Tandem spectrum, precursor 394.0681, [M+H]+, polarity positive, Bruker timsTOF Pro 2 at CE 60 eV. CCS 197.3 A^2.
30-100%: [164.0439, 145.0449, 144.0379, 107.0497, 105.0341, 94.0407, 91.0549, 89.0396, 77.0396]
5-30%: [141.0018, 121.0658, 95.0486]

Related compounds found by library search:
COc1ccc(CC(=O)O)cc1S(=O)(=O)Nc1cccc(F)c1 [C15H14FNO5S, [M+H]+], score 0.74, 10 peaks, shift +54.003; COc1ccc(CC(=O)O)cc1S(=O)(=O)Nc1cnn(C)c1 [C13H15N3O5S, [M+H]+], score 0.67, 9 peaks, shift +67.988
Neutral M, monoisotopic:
393.0606
State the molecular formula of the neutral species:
C14H14F3N3O5S
Interpreted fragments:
164.0439 C5H5F3N3+, 107.0497 C7H7O+, 105.0341 C7H5O+
Which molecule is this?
2-(4-methoxy-3-{[1-methyl-3-(trifluoromethyl)-1H-pyrazol-4-yl]sulfamoyl}phenyl)acetic acid
Canonical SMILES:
n1c(C(F)(F)F)c(NS(=O)(=O)c2cc(CC(=O)O)ccc2OC)cn1C
